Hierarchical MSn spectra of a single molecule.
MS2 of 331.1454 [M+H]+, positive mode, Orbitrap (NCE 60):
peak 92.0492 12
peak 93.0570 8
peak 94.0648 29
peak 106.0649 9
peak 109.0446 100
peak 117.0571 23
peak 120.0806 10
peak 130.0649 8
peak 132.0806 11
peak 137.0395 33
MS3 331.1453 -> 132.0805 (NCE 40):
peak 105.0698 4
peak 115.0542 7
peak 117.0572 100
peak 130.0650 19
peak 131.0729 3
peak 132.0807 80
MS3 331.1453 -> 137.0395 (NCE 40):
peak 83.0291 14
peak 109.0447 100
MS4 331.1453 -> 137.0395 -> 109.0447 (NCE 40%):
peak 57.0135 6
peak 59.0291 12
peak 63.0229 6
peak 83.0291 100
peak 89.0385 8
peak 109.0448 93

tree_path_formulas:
C18H20FN2O3+ -(C9H10FNO3)-> C9H10N+
C18H20FN2O3+ -(C10H14N2O2)-> C8H6FO+ -(CO)-> C7H6F+
FORMULA	C18H19FN2O3
SMILES	O=C(NCC(CO)Cc1cccnc1)C1Cc2cc(F)ccc2O1
